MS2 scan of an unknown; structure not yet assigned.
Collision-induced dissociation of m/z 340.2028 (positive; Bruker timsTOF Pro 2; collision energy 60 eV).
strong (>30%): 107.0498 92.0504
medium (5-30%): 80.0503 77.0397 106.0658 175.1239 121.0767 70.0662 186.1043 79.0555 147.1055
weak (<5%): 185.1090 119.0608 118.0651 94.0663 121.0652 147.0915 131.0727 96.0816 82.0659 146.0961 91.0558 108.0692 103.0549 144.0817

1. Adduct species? [M+H]+
2. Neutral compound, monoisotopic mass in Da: 339.1947
3. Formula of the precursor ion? C20H26N3O2+
4. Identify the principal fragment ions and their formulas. 107.0498 C7H7O+; 92.0504 C6H6N+; 80.0503 C5H6N+
5. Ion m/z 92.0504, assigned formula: C6H6N+
6. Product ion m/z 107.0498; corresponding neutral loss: C13H19N3O
7. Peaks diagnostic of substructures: 107.0498 = hydroxybenzyl; 77.0397 = phenyl
8. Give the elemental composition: C20H25N3O2
9. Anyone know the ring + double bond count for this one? 10
10. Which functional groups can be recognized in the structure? amide, phenol, tertiary amine, benzene ring, pyridine, piperidine
11. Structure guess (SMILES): O=C(CCc1ccc(O)cc1)NC1CCN(Cc2ccncc2)CC1
